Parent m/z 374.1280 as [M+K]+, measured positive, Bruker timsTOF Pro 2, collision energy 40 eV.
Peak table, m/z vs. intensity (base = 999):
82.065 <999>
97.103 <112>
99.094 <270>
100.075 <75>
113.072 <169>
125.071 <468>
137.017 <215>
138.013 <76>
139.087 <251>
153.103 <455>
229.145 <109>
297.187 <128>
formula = C17H22FN3O3
smiles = CN1CCC(N2CCC(NC(=O)c3c(O)cccc3F)CC2)C1=O
name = 2-fluoro-6-hydroxy-N-[1-(1-methyl-2-oxopyrrolidin-3-yl)piperidin-4-yl]benzamide
